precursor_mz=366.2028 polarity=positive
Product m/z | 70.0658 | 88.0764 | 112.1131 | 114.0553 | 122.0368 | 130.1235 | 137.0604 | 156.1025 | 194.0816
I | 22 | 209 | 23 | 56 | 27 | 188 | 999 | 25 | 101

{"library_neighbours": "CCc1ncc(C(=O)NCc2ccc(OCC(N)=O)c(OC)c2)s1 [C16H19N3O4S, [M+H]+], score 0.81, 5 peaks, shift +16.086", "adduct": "[M+H]+", "candidate_formulas": "C18H27N3O5 (+1.2 ppm), C11H24FN9O4 (+5.5 ppm), C18H28ClN5O (-7.4 ppm), C13H25F2N7O3 (-8.7 ppm); 44 CHNOPSFCl formulas within 10 ppm", "formula": "C18H27N3O5", "smiles": "COc1cc(CNC(=O)N2CCC(C)OC(C)C2)ccc1OCC(N)=O", "instrument": "Bruker timsTOF Pro 2", "collision_energy": "40 eV", "ccs": "189.5"}
